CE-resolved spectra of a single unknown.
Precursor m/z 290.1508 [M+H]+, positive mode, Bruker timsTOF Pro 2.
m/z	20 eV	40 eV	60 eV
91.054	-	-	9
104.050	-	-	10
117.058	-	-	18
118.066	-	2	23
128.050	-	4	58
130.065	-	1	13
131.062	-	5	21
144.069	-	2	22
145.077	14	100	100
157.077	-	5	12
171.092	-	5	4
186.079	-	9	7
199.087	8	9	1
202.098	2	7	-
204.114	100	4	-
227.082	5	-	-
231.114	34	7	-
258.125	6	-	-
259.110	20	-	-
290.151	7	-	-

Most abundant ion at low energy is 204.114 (C11H14N3O+); at high energy it is 145.077 (C9H9N2+).
Question: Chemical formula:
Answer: C15H19N3O3
Question: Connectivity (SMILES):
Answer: CNC(=O)Cn1ccc2ccc(NC(=O)CCOC)cc21
